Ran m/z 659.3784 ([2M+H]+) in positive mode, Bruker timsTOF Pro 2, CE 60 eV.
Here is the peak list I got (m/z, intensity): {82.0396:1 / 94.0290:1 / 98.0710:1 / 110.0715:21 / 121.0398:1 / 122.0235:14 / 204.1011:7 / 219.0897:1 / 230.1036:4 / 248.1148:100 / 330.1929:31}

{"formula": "C17H23N5O2", "groups": "amide; pyridine", "name": "2-(cyclohexyloxy)-N-[(4-ethyl-4H-1,2,4-triazol-3-yl)methyl]pyridine-4-carboxamide", "smiles": "O=C(NCc1nncn1CC)c1ccnc(OC2CCCCC2)c1"}
